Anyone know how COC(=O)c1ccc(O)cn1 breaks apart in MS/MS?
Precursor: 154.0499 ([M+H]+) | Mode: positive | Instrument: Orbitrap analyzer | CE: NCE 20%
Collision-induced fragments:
30-100%: [112.039 [C5H6NO2+]; 140.034 [C6H6NO3+]]
5-30%: [154.050 [C7H8NO3+]]
0-5%: [122.023 [C6H4NO2+]]
